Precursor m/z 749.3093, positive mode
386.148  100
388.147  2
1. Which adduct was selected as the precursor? [2M+Na]+
2. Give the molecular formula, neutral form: C18H22FN3O4
3. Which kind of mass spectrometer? Bruker timsTOF Pro 2
4. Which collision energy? 60 eV
5. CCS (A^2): 266.1
